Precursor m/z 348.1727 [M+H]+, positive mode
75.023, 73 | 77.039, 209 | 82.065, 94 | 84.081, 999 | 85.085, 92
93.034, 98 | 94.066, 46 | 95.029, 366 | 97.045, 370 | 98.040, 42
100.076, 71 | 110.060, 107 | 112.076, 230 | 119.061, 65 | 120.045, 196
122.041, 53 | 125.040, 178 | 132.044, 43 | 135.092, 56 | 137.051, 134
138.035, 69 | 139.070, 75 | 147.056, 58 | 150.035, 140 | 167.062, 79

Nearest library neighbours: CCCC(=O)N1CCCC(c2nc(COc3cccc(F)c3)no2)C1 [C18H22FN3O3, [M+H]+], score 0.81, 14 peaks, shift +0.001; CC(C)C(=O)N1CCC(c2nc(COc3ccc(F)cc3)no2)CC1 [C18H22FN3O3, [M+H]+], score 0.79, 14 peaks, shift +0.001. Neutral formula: C18H22FN3O3. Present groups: amide, benzene ring, piperidine, aryl fluoride. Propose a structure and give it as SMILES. CCCC(=O)N1CCCC(c2nc(COc3ccccc3F)no2)C1. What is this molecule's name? 1-(3-{3-[(2-fluorophenoxy)methyl]-1,2,4-oxadiazol-5-yl}piperidin-1-yl)butan-1-one. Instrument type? Bruker timsTOF Pro 2. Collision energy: 60 eV. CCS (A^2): 175.3.
